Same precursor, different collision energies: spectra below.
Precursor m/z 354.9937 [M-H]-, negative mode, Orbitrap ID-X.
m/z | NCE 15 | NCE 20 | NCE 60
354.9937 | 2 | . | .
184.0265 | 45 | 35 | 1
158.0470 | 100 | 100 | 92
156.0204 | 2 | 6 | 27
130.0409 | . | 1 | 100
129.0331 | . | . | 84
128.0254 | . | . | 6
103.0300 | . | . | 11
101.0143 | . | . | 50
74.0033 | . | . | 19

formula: C14H9BrN6O
smiles: N#Cc1ccc(NC(=O)Nc2ccccc2Br)c2n[nH]nc12
